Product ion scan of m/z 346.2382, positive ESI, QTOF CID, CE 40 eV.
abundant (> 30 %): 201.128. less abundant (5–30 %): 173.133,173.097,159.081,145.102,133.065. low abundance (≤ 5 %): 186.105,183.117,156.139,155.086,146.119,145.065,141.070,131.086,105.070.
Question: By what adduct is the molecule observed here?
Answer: [M+H]+
Question: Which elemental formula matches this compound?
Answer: C21H31NO3
Question: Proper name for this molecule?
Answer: 3-({2H,3H,4H,5H,7H,8H,9H,10H-naphtho[2,3-b]oxepin-5-yl}amino)-2-(oxolan-3-yl)propan-1-ol
Question: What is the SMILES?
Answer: O1CCC(C(CO)CNC2CCCOc3cc4c(cc32)CCCC4)C1
